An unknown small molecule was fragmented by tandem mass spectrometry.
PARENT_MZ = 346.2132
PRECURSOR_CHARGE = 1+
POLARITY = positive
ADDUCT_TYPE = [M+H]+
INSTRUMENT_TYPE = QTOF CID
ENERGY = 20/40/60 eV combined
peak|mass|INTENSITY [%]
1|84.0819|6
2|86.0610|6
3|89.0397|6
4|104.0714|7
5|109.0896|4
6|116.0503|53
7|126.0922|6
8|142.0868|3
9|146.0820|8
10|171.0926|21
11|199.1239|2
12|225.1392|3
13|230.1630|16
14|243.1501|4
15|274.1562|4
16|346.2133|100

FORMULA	C19H27N3O3
SMILES	CN(C)C(=O)COCC1CN(Cc2ccc(C#N)cc2)CC(C)(C)O1
